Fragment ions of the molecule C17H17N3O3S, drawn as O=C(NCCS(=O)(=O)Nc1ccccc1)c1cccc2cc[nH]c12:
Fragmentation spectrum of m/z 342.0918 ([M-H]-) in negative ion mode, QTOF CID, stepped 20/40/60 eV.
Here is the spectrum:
91.0439:7[C6H5N-] 92.0513:100[C6H6N-] 114.0353:4[C8H4N-] 116.0511:8[C8H6N-] 141.0460:26[C9H5N2-] 155.0046:2[C6H5NO2S-] 156.0126:11[C6H6NO2S-] 159.0566:67[C9H7N2O-] 170.0277:2[C7H8NO2S-] 182.0280:90[C8H8NO2S-] 201.0667:3 342.0921:65[C17H16N3O3S-]
CCS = 176.4
